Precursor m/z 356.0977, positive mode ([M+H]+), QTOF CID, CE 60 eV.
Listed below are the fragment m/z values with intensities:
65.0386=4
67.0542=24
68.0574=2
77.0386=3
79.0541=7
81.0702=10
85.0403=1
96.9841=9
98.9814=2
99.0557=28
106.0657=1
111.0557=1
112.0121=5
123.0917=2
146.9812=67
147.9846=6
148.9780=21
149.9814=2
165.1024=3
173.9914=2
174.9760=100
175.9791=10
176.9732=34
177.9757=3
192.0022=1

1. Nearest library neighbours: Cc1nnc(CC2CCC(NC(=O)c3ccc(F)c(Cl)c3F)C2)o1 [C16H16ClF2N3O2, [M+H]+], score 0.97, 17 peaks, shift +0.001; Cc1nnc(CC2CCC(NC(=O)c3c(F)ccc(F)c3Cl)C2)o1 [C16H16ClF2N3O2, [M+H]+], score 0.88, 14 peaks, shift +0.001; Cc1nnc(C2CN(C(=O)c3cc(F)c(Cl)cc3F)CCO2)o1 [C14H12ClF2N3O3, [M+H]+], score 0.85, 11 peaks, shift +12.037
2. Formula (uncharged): C16H16ClF2N3O2
3. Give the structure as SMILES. Cc1nnc(CC2CCC(NC(=O)c3cc(F)c(Cl)cc3F)C2)o1
4. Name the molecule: 4-chloro-2,5-difluoro-N-[(1S,3R)-3-[(5-methyl-1,3,4-oxadiazol-2-yl)methyl]cyclopentyl]benzamide
